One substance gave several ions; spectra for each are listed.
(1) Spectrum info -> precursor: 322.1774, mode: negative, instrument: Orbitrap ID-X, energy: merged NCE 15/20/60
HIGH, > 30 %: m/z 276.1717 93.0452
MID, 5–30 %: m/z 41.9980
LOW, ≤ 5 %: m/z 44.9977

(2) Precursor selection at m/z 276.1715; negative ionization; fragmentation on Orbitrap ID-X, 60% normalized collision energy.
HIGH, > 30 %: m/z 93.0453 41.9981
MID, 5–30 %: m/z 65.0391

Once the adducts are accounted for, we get 277.1792 from 322.1774 as [M+HCOO]-, 277.1788 from 276.1715 as [M-H]-.
formula	C15H23N3O2
fragments	from the [M-H]- precursor, 93.0453 C5H5N2-, 65.0391 C5H5-, 41.9981 CNO-
smiles	Cc1nnccc1C(=O)NC1(CO)CCCCCCC1
